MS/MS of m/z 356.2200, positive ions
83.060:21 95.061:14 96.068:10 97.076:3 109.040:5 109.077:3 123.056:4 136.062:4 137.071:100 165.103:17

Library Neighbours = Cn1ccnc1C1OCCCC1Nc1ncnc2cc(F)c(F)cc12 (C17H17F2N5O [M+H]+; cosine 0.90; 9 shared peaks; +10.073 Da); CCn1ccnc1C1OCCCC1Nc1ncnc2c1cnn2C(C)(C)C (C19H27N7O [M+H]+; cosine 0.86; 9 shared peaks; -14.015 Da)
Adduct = [M+H]+
Neutral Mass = 355.2121
Formula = C18H25N7O
Precursor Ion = C18H26N7O+
Fragments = 165.103 C9H13N2O+; 137.071 C7H9N2O+; 83.060 C4H7N2+
Rdbe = 10
Groups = imidazole; pyrazole; pyrimidine
Smiles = Cn1ccnc1C1OCCCC1Nc1ncnc2c1cnn2C(C)(C)C
Instrument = Bruker timsTOF Pro 2
Collision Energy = 60 eV
Ccs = 190.5
